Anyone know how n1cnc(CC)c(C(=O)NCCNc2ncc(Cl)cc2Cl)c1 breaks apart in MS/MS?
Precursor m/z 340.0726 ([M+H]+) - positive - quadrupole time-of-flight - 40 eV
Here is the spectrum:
> 30 % | 135.0561 178.0983
5–30 % | 80.0506 107.0610 188.9991
≤ 5 % | 108.0452
